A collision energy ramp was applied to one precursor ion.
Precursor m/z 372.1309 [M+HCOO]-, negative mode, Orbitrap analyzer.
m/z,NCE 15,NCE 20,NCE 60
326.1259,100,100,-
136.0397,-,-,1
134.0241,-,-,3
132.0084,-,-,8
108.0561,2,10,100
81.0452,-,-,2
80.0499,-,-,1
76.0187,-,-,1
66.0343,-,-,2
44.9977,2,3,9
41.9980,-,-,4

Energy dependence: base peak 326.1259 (C16H16N5O3-) at low CE -> 108.0561 (C5H6N3-) at high CE.
Neutral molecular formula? C16H17N5O3. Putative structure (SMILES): c1(NC(=O)N2CC(n3cc(C4CC4)nn3)C2)ccc2c(c1)OCO2.
